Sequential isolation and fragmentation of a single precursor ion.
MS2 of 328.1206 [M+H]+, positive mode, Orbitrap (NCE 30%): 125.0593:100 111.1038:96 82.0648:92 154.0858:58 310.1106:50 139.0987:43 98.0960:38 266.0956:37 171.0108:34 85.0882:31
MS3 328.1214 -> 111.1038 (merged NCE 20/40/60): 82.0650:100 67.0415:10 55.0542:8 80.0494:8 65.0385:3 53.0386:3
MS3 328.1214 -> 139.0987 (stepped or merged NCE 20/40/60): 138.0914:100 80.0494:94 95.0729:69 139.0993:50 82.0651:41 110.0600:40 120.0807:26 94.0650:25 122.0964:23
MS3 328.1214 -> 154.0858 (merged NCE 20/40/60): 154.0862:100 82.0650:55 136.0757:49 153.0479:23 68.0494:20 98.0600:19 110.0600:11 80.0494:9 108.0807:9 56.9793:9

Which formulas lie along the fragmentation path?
C15H22NO5S+ -(C8H9O5S)-> C7H13N+
C15H22NO5S+ -(C7H9O4S)-> C8H13NO+
C15H22NO5S+ -(C7H10O3S)-> C8H12NO2+
Determine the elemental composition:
C15H21NO5S
Please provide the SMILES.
c1ccc(S(=O)(=O)N2CCC(CCC(=O)O)CC2)cc1OC
